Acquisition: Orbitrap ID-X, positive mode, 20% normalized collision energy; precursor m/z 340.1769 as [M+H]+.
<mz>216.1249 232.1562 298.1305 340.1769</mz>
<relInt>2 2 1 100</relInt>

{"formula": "C18H21N5O2", "rdbe": "11", "smiles": "CCCN(CC1COc2ccccc2O1)c1ncnc2c1ncn2C"}
